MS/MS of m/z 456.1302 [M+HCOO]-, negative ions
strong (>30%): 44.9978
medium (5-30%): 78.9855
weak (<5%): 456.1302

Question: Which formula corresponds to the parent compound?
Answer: C17H24F3NO5S
Question: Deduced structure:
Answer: CN(C1c2cc(OCCCC(F)(F)F)ccc2OC(C)(C)C1O)S(C)(=O)=O
Question: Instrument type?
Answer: Orbitrap ID-X
Question: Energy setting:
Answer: 20% (normalized)
